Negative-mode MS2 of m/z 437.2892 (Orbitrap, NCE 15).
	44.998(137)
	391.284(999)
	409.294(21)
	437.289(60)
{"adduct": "[M+HCOO]-", "formula": "C24H40O4", "neutral_losses": "CH2O2 (formic acid from the adduct) to 391.284", "np_class": "Terpenoids; Steroids; Cholane steroids", "smiles": "CC(CCC(=O)O)C1CCC2C3C(O)CC4CC(O)CCC4(C)C3CCC12C", "reported_from": "Homo sapiens"}
